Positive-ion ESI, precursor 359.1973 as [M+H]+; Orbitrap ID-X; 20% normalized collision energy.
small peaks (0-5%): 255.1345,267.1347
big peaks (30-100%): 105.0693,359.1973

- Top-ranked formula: C21H22N6
- What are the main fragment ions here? 105.0693 C8H9+
- Structure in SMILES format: Cc1ccc(CNc2nc(Nc3ccc(C)cc3)c3cnn(C)c3n2)cc1
